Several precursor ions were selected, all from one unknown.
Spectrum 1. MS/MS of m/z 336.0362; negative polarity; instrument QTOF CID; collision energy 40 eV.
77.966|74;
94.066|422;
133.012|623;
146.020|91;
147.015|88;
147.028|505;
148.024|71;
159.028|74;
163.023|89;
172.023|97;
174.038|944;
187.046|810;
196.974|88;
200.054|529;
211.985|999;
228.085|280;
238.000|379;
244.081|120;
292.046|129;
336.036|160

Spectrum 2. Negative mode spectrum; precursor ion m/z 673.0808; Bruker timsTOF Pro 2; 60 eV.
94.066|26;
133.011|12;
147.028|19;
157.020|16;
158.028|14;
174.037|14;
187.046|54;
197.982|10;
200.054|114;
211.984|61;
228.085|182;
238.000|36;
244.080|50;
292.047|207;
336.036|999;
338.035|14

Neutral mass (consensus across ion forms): 337.0435 from 336.0362 as [M-H]-; 337.0440 from 673.0808 as [2M-H]-
{"formula": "C15H15NO4S2", "fragments": "from the [M-H]- precursor, 292.046 C14H14NO2S2-, 238.000 C10H8NO2S2-, 211.985 C8H6NO2S2-, 133.012 C8H5S-, 94.066 C6H8N-", "smiles": "O=C(O)C1CC2CCC1N2S(=O)(=O)c1csc2ccccc12", "name": "7-(1-benzothiophene-3-sulfonyl)-7-azabicyclo[2.2.1]heptane-2-carboxylic acid"}
